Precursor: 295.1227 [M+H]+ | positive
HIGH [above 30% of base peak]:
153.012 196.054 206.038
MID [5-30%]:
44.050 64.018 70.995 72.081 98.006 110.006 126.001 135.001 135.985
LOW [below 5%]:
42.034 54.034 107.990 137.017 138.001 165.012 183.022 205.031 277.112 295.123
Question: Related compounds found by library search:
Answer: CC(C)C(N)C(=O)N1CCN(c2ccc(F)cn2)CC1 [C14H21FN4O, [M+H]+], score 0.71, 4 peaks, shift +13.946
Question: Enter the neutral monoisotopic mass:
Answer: 294.1150
Question: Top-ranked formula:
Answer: C13H18N4O2S
Question: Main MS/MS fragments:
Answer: 206.038 C9H8N3OS+, 196.054 C8H10N3OS+, 153.012 C6H5N2OS+, 135.985 C6H2NOS+, 135.001 C6H3N2S+, 72.081 C4H10N+, 64.018 C4H2N+, 44.050 C2H6N+
Question: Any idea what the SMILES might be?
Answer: CCCC(N)C(=O)N(C)Cc1nc(=O)c2sccc2[nH]1
Question: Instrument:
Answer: Orbitrap ID-X, MSn scans merged into one pseudo-MS2
Question: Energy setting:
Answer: NCE 15/20/40/60 merged
